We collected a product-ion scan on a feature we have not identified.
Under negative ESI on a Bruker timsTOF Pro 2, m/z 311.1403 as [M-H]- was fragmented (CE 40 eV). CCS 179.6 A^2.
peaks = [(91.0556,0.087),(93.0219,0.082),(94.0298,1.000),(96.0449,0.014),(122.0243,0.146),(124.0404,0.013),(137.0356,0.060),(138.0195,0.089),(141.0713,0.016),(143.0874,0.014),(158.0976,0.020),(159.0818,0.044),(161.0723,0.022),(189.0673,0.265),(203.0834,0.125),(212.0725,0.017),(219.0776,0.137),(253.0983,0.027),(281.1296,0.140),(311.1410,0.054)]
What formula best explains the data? C18H20N2O3
Q: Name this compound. 4-[2-benzyl-2-(hydroxymethyl)pyrrolidine-1-carbonyl]-1,2-dihydropyridin-2-one
Please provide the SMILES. c1(C(=O)N2CCCC2(CO)Cc2ccccc2)cc[nH]c(=O)c1
